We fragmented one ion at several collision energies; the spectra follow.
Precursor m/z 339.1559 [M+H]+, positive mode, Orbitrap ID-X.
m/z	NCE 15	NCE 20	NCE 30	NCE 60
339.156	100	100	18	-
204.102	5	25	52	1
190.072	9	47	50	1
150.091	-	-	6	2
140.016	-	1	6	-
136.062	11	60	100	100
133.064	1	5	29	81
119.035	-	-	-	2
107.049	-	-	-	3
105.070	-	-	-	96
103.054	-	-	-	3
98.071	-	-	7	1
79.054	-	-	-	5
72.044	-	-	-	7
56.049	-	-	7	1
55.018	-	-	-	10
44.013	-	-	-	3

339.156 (C17H19N6O2+) rules the low-energy spectrum, and 136.062 (C5H6N5+) rules the high-energy one.
Note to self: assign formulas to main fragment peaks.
204.102 C12H14NO2+, 190.072 C8H8N5O+, 136.062 C5H6N5+, 133.064 C9H9O+, 105.070 C8H9+
Neutral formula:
C17H18N6O2
Putative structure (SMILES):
Nc1ncnc2c1ncn2CCC(=O)NC1COc2ccccc2C1
